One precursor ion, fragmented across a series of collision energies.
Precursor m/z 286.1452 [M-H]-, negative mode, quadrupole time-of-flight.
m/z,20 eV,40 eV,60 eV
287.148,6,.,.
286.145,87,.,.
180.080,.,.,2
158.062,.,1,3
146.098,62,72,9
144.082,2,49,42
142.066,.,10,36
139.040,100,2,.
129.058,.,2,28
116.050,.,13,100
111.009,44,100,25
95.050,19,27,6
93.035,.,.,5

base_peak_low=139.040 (C7H7O3-); base_peak_high=116.050 (C8H6N-)
Which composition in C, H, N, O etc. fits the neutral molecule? C17H21NO3. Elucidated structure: C1CCCN(C(=O)CC2(C(=O)O)CCC2)c2ccccc21.
